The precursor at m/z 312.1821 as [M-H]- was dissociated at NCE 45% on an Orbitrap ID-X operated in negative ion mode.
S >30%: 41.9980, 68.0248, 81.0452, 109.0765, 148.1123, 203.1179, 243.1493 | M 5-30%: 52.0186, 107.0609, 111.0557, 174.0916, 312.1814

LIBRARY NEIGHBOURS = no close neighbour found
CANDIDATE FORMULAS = C17H31NS2 (-1.3 ppm), C14H29F2NO2S (+2.1 ppm), C17H23N5O (-2.8 ppm), C11H28ClN5O3 (+4.2 ppm), C10H28N5O4P (+4.7 ppm); 10 CHNOPSFCl formulas within 5 ppm
FORMULA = C17H23N5O
PRECURSOR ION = C17H22N5O-
SMILES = CC(C)(C)c1ccc(NC(=O)N2CC(Cn3ccnn3)C2)cc1
